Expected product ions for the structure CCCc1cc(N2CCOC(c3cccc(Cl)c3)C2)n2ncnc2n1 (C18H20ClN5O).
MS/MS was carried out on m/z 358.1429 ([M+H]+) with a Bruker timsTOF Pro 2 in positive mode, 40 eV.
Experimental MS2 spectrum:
{"data": {"137.0826": 0.28, "148.0755": [0.05, "C9H10NO+"], "149.0717": 0.11, "162.1026": 0.07, "163.0992": 0.08, "175.0870": 0.21, "176.1079": 0.05, "177.1014": 0.12, "177.1138": 0.21, "204.1246": [0.82, "C10H14N5+"], "329.1044": [0.06, "C16H16ClN5O+"], "358.1433": [1.00, "C18H21ClN5O+"]}}
